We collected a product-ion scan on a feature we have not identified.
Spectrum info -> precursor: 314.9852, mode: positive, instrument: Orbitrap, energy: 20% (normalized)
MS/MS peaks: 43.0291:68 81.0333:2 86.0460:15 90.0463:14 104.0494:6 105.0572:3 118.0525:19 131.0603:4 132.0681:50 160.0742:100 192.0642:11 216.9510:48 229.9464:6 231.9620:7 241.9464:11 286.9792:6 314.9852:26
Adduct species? [M+H]+
Determine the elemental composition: C8H7IN6
Detected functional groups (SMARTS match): aniline nitrogen; benzene ring
Structure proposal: Nc1nnnn1N=Cc1cccc(I)c1
